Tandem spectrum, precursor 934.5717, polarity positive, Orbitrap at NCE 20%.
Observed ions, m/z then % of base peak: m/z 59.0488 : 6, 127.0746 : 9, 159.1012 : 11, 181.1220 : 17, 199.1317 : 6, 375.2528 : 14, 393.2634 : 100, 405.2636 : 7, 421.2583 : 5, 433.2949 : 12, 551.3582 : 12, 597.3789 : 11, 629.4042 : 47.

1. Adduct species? [M+NH4]+
2. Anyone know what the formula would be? C47H80O17
3. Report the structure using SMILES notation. COC1CC(OC2CC(C3OC(C)(O)C(C)CC3C)OC2C2(C)CCC(C3(C)CCC4(CC(O)C(C)C(C(C)C5OC(O)(CC(=O)O)C(C)C(OC)C5OC)O4)O3)O2)OC(C)C1OC
